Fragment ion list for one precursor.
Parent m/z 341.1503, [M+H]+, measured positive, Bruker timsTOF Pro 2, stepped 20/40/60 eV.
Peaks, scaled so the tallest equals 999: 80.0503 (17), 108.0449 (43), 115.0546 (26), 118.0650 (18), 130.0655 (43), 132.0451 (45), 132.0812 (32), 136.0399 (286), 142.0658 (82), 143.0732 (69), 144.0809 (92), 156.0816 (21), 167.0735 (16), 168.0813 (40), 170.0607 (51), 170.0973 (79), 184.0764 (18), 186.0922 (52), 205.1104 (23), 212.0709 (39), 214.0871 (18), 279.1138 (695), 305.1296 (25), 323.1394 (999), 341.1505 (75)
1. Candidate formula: C19H20N2O4
2. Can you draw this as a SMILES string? C1c2ccccc2N(C(=O)c2cc(C3CC3)no2)CC1CCC(=O)O
